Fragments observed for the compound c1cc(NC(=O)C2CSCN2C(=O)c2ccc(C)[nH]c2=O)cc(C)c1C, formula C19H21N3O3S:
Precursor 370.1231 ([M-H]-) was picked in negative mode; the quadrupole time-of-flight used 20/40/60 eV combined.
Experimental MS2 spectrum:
108.0457  4 = C6H6NO-
120.0821  84 = C8H10N-
151.0520  5 = C7H7N2O2-
177.0669  2 = C9H9N2O2-
189.1033  41 = C11H13N2O-
306.1259  4 = C18H16N3O2-
324.1360  100 = C18H18N3O3-
370.1241  5 = C19H20N3O3S-
Ion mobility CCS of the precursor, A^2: 193.1
